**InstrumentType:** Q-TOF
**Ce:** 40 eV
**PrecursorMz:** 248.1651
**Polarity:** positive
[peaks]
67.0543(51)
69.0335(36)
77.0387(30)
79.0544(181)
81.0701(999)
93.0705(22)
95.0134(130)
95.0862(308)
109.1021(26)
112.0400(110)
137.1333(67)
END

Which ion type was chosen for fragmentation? [M+H]+
So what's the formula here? C15H21NO2
Substructure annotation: amide, furan
Write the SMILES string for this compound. CC1(C)C2CCC1(C)C(NC(=O)c1ccoc1)C2
